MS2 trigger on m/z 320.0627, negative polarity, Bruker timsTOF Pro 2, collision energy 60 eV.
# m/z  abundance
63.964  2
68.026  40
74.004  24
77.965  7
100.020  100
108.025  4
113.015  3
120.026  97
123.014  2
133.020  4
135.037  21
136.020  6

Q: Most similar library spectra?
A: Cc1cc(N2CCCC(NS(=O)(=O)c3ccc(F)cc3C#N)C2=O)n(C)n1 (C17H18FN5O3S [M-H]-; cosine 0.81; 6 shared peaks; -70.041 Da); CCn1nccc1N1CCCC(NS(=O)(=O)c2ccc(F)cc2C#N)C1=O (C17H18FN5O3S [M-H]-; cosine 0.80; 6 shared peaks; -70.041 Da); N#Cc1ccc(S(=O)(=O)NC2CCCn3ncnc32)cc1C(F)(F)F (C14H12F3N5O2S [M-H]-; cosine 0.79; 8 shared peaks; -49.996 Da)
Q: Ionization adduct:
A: [M-H]-
Q: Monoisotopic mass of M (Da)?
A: 321.0696
Q: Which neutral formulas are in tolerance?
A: C13H12FN5O2S (+1.3 ppm), C12H17ClFN3O2S (-4.4 ppm), C10H18F3NO3S2 (+6.1 ppm), C9H14F3NO8 (+8.8 ppm); 69 CHNOPSFCl formulas within 10 ppm
Q: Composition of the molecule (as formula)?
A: C13H12FN5O2S
Q: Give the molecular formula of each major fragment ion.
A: 120.026 C7H3FN-; 100.020 C7H2N-; 77.965 NO2S-; 68.026 C2H2N3-
Q: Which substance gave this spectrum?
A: 2-cyano-4-fluoro-N-{5H,6H,7H,8H-[1,2,4]triazolo[1,5-a]pyridin-8-yl}benzene-1-sulfonamide
Q: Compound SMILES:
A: N#Cc1cc(F)ccc1S(=O)(=O)NC1CCCn2ncnc21
